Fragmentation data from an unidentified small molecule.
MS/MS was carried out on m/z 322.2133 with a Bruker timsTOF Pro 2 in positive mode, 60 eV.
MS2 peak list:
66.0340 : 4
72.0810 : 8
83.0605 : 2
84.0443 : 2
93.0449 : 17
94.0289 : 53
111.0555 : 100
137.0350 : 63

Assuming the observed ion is [M+H]+, M is 322.2133 - 1.0073 = 321.2060 Da.
Note: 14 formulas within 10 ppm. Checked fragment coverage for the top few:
C10H27N9OS +0.3 ppm, 72%
C17H27N3O3 +2.4 ppm, 100%
C15H32NO4P -2.7 ppm, 76%
C15H24FN7 -5.3 ppm, 75%
C11H28N7O2P +5.6 ppm, 47%
C15H32NO4P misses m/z 83.0605; C17H27N3O3 gets it as C4H7N2+.
Preferred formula C17H27N3O3 -- +2.4 ppm, RDBE 6, strongest fragment support.
Interpretation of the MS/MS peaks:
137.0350 C6H5N2O2+, loss of C11H23NO
111.0555 C5H7N2O+, loss of C12H21NO2
94.0289 C5H4NO+, loss of C12H24N2O2
93.0449 C5H5N2+, loss of C12H23NO3
72.0810 C4H10N+, loss of C13H18N2O3
66.0340 C4H4N+, loss of C13H24N2O3
For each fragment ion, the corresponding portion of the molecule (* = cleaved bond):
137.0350 *Oc1cccnc1NC(*)=O
94.0289 *Oc1cccnc1*
93.0449 *Nc1ncccc1*
72.0810 *NCC(*)(C)C
Result: 1-[3-(cyclohexylmethoxy)pyridin-2-yl]-3-(2-hydroxy-2-methylpropyl)urea | C17H27N3O3 | CC(C)(O)CNC(=O)Nc1ncccc1OCC1CCCCC1
